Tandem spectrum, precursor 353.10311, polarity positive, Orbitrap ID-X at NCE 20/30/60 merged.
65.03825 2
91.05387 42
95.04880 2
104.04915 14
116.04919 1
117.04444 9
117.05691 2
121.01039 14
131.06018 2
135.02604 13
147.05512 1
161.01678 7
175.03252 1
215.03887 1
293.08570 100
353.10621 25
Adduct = [M+Na]+
Candidate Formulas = C9H21ClFN6O2P (+0.8 ppm), C11H19ClN8S (-0.9 ppm), C13H22ClF3N2S (-1.6 ppm), C16H18N4O2S (-3.5 ppm), C16H23FO2S2 (+4.7 ppm); 31 CHNOPSFCl formulas within 5 ppm
Formula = C16H18N4O2S
Groups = amide; thiophene; pyrazole
Smiles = Cc1noc(C)c1CC(=O)NCC(c1cccs1)n1cccn1
